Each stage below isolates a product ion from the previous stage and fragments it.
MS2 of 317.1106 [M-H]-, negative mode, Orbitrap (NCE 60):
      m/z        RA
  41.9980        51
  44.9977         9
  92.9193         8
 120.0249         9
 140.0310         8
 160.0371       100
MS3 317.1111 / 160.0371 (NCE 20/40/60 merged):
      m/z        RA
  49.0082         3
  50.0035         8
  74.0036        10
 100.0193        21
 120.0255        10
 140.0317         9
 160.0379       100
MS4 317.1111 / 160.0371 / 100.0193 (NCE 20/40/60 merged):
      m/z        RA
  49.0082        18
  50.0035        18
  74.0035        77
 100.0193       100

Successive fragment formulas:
C14H16F3N2O3-, minus C7H11NO3 gives C7H5F3N-, minus F3H3 gives C7H2N-
Formula: C14H17F3N2O3
Write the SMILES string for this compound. c1ccc(C(F)(F)F)c(NC(=O)NCC2(O)CCOCC2)c1
